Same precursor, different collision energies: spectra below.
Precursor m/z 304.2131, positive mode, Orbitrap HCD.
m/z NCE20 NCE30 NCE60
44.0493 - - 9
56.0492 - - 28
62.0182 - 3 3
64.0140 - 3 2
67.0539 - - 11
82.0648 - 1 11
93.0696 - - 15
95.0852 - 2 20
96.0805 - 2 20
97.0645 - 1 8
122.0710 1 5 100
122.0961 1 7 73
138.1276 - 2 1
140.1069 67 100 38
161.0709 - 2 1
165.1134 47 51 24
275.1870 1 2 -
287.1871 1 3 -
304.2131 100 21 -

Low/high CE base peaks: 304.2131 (C16H26N5O+) / 122.0710 (C6H8N3+).
Q: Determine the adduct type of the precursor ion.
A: [M+H]+
Q: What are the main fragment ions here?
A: 165.1134 C8H13N4+; 140.1069 C8H14NO+; 122.0961 C8H12N+; 122.0710 C6H8N3+; 96.0805 C6H10N+; 95.0852 C7H11+; 93.0696 C7H9+; 82.0648 C5H8N+
Q: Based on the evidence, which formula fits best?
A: C16H25N5O
Q: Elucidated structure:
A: O=C(CCC1CCNCC1)N1CCN(c2cnccn2)CC1
